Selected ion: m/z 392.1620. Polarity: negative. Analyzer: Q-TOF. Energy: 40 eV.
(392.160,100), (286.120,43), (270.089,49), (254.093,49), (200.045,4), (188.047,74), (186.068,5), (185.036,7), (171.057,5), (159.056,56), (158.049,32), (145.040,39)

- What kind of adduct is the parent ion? [M-H]-
- Deduce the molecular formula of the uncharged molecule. C22H23N3O4
- SMILES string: COc1ccccc1COC1CCN(C(=O)c2n[nH]c3ccccc3c2=O)CC1
- Which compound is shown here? 3-{4-[(2-methoxyphenyl)methoxy]piperidine-1-carbonyl}-1,4-dihydrocinnolin-4-one
